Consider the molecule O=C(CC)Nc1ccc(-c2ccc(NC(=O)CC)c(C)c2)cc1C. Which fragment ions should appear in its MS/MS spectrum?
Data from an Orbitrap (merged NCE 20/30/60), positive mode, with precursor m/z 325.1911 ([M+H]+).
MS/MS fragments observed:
LOW: 106.065 [C7H8N+] / 252.138 [C17H18NO+]
MID: 57.033 [C3H5O+] / 107.073 [C7H9N+] / 181.089 / 251.154 [C17H19N2+] / 307.181 [C20H23N2O+]
HIGH: 196.112 [C14H14N+] / 198.115 / 213.139 [C14H17N2+] / 269.165 [C17H21N2O+] / 325.191 [C20H25N2O2+]
